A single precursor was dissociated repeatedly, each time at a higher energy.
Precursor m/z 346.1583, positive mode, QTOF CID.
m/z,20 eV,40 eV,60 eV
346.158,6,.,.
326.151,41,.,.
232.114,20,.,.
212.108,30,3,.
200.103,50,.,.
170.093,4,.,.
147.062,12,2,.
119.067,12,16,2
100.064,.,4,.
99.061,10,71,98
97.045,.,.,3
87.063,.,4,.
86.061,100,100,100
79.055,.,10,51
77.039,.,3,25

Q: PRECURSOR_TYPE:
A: [M+H]+
Q: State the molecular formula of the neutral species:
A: C15H21F2N3O4
Q: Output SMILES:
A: COCc1nc(C2COCCN2C(=O)C2CCCC(F)(F)C2)no1
